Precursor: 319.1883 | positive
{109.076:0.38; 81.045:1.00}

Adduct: [M+H]+
Neutral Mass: 318.1804
Formula: C15H22N6O2
Fragments: 109.076 C6H9N2+; 81.045 C4H5N2+
Smiles: CCn1cc(CN2CCC(NC(C)=O)(c3nc(C)no3)C2)cn1
Instrument: Bruker timsTOF Pro 2
Collision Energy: 60 eV
Ccs: 177.9
